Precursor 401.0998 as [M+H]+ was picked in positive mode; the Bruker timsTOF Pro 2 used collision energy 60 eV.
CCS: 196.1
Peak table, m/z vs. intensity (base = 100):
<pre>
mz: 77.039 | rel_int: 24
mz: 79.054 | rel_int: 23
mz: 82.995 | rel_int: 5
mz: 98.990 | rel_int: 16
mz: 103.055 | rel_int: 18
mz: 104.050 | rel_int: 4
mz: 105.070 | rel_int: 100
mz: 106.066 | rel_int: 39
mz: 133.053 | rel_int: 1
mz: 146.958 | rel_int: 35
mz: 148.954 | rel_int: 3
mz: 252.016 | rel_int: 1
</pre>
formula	C20H20N2O3S2
smiles	O=C(Cc1ccc(NS(=O)(=O)c2cccs2)cc1)NCCc1ccccc1
name	N-(2-phenylethyl)-2-[4-(thiophene-2-sulfonamido)phenyl]acetamide
